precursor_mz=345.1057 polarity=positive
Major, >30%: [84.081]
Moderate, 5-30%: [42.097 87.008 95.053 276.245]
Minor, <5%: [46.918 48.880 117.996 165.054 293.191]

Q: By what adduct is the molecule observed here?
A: [M+NH4]+
Q: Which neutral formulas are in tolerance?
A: C13H17N3O3S2 (+2.3 ppm), C10H13ClF3N5O2 (+2.7 ppm), C9H17ClF3NO6 (+6.8 ppm), C7H17ClF3N5O2S (-7.6 ppm), C11H16F3N3OS2 (+9.7 ppm); 73 CHNOPSFCl formulas within 10 ppm
Q: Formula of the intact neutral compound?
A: C13H17N3O3S2
Q: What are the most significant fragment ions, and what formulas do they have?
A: 84.081 C5H10N+
Q: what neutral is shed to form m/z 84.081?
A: C8H11N3O3S2
Q: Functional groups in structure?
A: sulfonamide, piperidine, thiophene
Q: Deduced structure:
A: Cc1ccsc1-c1noc(C2CCCCN2S(C)(=O)=O)n1
Q: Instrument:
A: Bruker timsTOF Pro 2
Q: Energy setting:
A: 40 eV
Q: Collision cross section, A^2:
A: 244.0
